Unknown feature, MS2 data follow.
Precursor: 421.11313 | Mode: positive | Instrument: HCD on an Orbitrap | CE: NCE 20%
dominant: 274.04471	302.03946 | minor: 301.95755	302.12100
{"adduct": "[M+H]+", "formula": "C22H17FN4O2S", "smiles": "Cc1nc2c(=O)n(CC(=O)N3CCc4ccccc43)nc(-c3ccc(F)cc3)c2s1"}
